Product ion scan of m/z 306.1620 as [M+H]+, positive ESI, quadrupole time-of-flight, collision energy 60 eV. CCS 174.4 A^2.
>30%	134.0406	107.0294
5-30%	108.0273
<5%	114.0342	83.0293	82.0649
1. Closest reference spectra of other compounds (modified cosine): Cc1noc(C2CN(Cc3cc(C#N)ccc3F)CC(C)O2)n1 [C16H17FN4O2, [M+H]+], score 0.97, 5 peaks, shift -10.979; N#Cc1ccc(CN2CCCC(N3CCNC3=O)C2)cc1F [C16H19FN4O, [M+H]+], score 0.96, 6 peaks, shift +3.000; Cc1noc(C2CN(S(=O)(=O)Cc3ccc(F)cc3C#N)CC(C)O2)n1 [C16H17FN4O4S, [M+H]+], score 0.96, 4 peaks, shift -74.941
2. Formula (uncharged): C16H20FN3O2
3. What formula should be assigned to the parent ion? C16H21FN3O2+
4. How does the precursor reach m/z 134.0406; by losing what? C8H16N2O2
5. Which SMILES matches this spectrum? CNC(=O)C1(COC)CCCN1Cc1ccc(F)c(C#N)c1
